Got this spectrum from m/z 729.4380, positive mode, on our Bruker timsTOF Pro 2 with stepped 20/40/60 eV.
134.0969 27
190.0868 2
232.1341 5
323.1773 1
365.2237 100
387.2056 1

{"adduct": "[2M+H]+", "formula": "C23H28N2O2", "fragments": "365.2237 C23H29N2O2+, 232.1341 C14H18NO2+, 134.0969 C9H12N+", "smiles": "Cc1cccc(N2CC(C(=O)Nc3c(C)cccc3C(C)C)CC2=O)c1C"}
